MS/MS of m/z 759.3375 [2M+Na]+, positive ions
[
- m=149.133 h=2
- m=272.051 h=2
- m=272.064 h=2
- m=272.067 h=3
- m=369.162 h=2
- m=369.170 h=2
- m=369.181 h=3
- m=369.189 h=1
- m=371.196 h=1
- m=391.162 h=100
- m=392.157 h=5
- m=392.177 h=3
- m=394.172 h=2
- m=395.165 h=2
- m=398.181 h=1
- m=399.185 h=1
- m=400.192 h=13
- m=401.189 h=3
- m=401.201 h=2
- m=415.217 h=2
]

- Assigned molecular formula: C21H24N2O4
- Elemental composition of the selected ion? C42H48N4NaO8+
- Top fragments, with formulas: 391.162 C21H24N2NaO4+
- Any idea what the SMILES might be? Cc1c(NC(=O)CCc2ccccc2O)cccc1C(=O)N1CCOCC1
- MS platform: Bruker timsTOF Pro 2
- CE: 20/40/60 eV combined
